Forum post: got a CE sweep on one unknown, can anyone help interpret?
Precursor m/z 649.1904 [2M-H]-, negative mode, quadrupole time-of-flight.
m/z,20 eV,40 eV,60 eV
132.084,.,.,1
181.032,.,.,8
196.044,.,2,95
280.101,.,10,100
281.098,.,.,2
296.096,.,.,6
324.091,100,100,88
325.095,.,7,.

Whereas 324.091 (C15H18NO5S-) is the most intense fragment under gentle conditions, 280.101 (C14H18NO3S-) prevails under harsh ones.
- Give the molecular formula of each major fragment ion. 324.091 C15H18NO5S-; 280.101 C14H18NO3S-; 196.044 C9H10NO2S-
- Identify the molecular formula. C15H19NO5S
- Write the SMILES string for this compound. O=C(O)C1(O)CCCN(S(=O)(=O)c2ccc3c(c2)CCC3)C1
